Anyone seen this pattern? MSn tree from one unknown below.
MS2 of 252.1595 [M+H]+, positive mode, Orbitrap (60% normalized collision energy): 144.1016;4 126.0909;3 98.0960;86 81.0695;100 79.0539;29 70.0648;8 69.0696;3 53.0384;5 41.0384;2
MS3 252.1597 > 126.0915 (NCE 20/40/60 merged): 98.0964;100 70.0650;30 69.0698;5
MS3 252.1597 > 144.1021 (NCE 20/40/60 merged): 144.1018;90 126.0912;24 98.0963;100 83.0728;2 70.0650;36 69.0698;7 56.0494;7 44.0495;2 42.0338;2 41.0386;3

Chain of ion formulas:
C14H22NO3+ -(C7H10O2)-> C7H12NO+
C14H22NO3+ -(C7H8O)-> C7H14NO2+
Formula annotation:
C14H21NO3
Suggested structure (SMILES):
CC1(C(=O)O)CCCN(C(=O)C2CC=CCC2)C1
